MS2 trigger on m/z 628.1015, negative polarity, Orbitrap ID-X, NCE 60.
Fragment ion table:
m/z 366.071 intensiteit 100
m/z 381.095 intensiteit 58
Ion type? [M+Cl]-. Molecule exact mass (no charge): 593.1331. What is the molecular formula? C34H27NO5S2. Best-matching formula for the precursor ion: C34H27ClNO5S2-. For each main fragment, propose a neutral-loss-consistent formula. 381.095 C25H17O2S-. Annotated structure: COc1ccc(C(=O)c2ccccc2-c2ccc3c(c2)S(=O)(=O)Cc2cc(C(=O)NCc4ccc(C)cc4)sc2-3)cc1.
